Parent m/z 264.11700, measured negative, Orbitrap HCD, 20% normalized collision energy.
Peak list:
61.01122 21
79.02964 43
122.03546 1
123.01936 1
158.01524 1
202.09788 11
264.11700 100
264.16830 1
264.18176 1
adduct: [M-H]-
formula: C13H19N3OS
precursor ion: C13H18N3OS-
fragments: 202.09788 C11H12N3O-, 79.02964 C4H3N2-, 61.01122 C2H5S-
smiles: CCSC1CCCC(NC(=O)c2cncnc2)C1
